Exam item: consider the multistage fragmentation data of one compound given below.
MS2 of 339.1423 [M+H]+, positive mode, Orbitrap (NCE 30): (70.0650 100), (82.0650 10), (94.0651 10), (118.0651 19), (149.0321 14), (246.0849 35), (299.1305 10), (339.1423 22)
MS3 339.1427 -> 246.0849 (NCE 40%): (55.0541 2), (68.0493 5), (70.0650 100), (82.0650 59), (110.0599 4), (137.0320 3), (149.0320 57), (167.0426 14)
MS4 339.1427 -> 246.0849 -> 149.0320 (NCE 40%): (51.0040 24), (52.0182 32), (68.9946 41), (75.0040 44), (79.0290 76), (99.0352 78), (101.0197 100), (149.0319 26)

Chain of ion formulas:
C16H18F3N4O+ -(C6H7N)-> C10H11F3N3O+ -(C5H7NO)-> C5H4F3N2+
1. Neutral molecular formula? C16H17F3N4O
2. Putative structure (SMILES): O=C(Cn1ccc(C(F)(F)F)n1)N1CCC(Nc2ccccc2)C1
